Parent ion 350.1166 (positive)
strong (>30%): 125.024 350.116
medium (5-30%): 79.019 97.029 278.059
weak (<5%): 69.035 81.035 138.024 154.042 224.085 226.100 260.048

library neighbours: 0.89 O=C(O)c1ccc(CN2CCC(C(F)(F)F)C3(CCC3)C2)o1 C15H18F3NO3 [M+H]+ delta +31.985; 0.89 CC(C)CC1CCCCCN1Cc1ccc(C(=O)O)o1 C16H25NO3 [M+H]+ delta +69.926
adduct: [M+H]+
candidate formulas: C18H20ClNO4 (+3.5 ppm), C16H16FN3O5 (+5.5 ppm), C9H24N3O7PS (+5.9 ppm), C8H24ClN7O2S2 (-8.1 ppm), C10H17FN7O4P (+8.5 ppm); 87 CHNOPSFCl formulas within 10 ppm
formula: C18H20ClNO4
fragments: 278.059 C14H13ClNO3+, 154.042 C8H9ClN+, 125.024 C6H5O3+, 97.029 C5H5O2+, 81.035 C5H5O+, 79.019 C5H3O+
smiles: CC1(C)COC(c2cccc(Cl)c2)CN1Cc1ccc(C(=O)O)o1
name: 5-{[2-(3-chlorophenyl)-5,5-dimethylmorpholin-4-yl]methyl}furan-2-carboxylic acid
instrument: Bruker timsTOF Pro 2
collision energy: stepped 20/40/60 eV
ccs: 184.4
